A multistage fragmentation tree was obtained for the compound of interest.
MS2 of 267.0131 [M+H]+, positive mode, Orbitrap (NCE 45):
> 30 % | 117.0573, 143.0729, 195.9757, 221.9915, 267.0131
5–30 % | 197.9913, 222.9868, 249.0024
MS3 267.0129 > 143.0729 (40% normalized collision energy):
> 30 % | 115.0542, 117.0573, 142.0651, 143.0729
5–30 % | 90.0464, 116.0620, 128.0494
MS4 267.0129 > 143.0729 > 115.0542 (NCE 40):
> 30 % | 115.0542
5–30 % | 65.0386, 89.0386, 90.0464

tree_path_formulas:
C11H12BrN2O+ -(CH3BrNO)-> C10H9N+ -(CH2N)-> C9H7+
Formula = C11H11BrN2O
Smiles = CC1=NC(C)C(=O)Nc2cc(Br)ccc21
